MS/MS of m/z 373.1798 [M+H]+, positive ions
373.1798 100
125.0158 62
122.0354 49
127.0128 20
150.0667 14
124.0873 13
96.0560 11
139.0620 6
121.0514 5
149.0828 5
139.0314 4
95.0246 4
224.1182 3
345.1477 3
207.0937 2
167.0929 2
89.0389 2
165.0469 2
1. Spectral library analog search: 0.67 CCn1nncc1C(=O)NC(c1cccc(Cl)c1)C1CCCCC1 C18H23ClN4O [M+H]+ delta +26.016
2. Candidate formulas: C20H25ClN4O (+2.2 ppm), C11H29N6O4PS (+4.5 ppm), C13H28N2O10 (-5.0 ppm), C14H30Cl2N4O3 (+8.1 ppm); 81 CHNOPSFCl formulas within 10 ppm
3. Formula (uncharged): C20H25ClN4O
4. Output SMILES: O=C(NC1CCCCCC1c1ccc(Cl)cc1)c1cnn2c1NCCC2
5. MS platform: Bruker timsTOF Pro 2
6. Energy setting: stepped 20/40/60 eV
7. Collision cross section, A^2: 190.3
